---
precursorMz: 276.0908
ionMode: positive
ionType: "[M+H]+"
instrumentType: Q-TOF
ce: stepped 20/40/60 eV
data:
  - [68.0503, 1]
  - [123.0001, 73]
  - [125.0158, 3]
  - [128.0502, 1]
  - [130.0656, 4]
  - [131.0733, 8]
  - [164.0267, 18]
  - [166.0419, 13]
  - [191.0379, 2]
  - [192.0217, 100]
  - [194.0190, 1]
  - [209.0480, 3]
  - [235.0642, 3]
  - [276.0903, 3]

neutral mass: 275.0825
precursor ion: C14H15ClN3O+
fragments: 192.0217 C10H7ClNO+, 166.0419 C9H9ClN+, 164.0267 C9H7ClN+
formula: C14H14ClN3O
rdbe: 9
groups: amide, nitrile, benzene ring, indole, aryl chloride
smiles: CC(CC#N)NC(=O)c1c(Cl)c2ccccc2n1C
